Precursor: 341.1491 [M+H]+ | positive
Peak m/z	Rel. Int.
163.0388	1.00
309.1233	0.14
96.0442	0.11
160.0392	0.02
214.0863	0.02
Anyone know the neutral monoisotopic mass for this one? 340.1423
Best-fit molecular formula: C19H20N2O4
Inferred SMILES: COC(=O)c1ccccc1C(=O)N1CCC(Oc2cccnc2)CC1
MS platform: Orbitrap ID-X
CE: NCE 30%
